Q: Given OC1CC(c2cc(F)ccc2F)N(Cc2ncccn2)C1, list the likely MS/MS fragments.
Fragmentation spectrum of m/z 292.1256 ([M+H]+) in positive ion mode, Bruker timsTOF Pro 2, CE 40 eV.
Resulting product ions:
[134.053, 100]
[181.070, 43] = C10H9F2N+
[95.061, 38]
[152.083, 31] = C7H10N3O+
[161.065, 26]
[81.046, 24]
[94.053, 21] = C5H6N2+
[107.061, 20]
[180.063, 14] = C10H8F2N+
[127.036, 13] = C7H5F2+
[133.045, 11] = C9H6F+
[108.056, 11]
[131.061, 8]
[109.064, 8]
[146.072, 7]
[274.116, 7] = C15H14F2N3+
